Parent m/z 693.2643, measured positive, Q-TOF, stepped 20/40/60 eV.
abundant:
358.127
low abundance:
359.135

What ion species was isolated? [2M+Na]+. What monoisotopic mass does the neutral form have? 335.1369. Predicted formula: C17H21NO6. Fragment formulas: 358.127 C17H21NNaO6+.
